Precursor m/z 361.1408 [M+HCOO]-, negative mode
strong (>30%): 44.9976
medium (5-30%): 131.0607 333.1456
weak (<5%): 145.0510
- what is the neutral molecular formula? C18H16N6
- Molecular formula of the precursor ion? C19H17N6O2-
- Main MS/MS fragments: 131.0607 C8H7N2-
- Seeing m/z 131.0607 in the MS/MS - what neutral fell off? C11H10N4O2
- Rings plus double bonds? 14
- SMILES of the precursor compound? Cc1nc2ccccc2n1C1CN(c2ncnc3ncccc23)C1
- Instrument: Orbitrap ID-X
- Energy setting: stepped or merged NCE 15/20/60
